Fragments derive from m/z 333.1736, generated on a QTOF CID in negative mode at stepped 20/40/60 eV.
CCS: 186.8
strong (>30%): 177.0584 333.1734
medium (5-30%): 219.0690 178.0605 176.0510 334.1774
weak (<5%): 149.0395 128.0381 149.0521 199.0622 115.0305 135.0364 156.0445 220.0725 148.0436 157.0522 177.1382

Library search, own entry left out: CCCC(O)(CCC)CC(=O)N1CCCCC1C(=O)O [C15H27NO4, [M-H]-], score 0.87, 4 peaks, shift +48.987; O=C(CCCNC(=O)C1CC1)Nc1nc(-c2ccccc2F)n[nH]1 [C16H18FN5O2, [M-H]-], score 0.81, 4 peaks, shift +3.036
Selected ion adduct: [M-H]-
Q: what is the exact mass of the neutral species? 334.1805
From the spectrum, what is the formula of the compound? C17H23FN4O2
Write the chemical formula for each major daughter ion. 219.0690 C10H8FN4O-, 177.0584 C8H6FN4-, 128.0381 C8H4N2-
Suggested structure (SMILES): CCCC(O)(CCC)CC(=O)Nc1ccc(-c2nc[nH]n2)cc1F
